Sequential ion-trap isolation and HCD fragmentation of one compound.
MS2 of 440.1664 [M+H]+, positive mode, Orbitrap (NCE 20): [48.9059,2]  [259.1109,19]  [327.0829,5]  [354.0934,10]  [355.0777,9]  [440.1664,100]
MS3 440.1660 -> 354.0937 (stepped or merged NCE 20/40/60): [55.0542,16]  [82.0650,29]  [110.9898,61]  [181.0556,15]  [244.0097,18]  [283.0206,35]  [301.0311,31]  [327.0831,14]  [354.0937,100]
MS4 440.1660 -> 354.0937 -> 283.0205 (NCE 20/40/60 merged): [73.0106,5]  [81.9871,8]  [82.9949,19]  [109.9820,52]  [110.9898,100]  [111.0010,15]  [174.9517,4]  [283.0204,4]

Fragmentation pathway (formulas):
C20H30N3O4S2+ -(C5H10O)-> C15H20N3O3S2+ -(C4H9N)-> C11H11N2O3S2+
- State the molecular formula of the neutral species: C20H29N3O4S2
- Report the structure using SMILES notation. O=C(NC1CCCC1)C1CCN(S(=O)(=O)c2cc(C(=O)N3CCCC3)cs2)CC1
- Proposed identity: N-CYCLOPENTYL-1-{[4-(PYRROLIDINE-1-CARBONYL)THIOPHEN-2-YL]SULFONYL}PIPERIDINE-4-CARBOXAMIDE
